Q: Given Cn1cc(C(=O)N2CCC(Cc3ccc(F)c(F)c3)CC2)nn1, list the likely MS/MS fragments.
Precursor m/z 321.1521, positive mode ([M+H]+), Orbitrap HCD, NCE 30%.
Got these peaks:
small, up to 5% | 82.0652 42.0340 56.0496 265.1514 127.0355 181.0826 84.0808 293.1465 44.0496
medium, 5 to 30% | 70.0652
large, over 30% | 84.0444 210.1091
